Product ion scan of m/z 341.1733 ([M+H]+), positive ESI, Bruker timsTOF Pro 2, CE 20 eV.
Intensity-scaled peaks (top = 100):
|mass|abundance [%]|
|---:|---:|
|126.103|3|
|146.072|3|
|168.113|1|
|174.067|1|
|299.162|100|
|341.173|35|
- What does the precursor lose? C2H2O (ketene) to 299.162
- Formula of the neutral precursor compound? C17H20N6O2
- Give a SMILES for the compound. C1CCC(c2noc(Cn3ncc4cc(C)cnc43)n2)CN1C(C)=O
